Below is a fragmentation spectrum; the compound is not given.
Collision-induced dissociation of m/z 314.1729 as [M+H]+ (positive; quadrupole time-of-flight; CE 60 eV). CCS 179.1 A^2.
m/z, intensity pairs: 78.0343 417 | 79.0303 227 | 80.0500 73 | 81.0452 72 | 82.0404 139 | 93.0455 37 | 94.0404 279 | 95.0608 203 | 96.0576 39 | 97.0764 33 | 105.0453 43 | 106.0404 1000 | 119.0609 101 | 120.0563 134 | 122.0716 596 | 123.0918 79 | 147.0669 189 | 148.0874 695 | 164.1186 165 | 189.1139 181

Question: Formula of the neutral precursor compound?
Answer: C15H19N7O
Question: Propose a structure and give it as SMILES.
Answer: O=C(NC1(c2nnc[nH]2)CCC1)c1ccnc(N2CCCC2)n1
